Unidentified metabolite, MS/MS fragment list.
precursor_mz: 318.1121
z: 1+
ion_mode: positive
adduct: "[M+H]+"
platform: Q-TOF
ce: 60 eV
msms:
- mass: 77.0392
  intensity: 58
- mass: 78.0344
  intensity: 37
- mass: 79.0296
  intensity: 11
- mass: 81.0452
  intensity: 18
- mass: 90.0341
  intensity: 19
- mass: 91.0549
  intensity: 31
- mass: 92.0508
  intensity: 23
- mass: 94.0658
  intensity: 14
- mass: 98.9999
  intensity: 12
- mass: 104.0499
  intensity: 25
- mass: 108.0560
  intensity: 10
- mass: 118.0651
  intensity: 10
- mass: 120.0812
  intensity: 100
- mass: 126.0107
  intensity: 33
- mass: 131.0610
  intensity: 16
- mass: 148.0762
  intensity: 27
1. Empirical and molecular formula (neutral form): C15H16ClN5O
2. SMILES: O=C(NCc1ccc(Cl)cn1)c1ccc(N2CCCC2)nn1
